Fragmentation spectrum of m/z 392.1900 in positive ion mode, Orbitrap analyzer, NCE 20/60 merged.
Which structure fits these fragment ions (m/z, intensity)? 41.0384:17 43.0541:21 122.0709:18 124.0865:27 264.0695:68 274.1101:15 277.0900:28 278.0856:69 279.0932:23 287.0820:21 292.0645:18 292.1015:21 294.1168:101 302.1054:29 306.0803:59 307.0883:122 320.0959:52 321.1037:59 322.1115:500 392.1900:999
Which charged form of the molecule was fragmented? [M+H]+. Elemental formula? C19H23F2N5O2. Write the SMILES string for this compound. CC(C)CCN1c2nc(Nc3cc(F)c(O)c(F)c3)ncc2N(C)C(=O)C1C. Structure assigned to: BI-D1870.
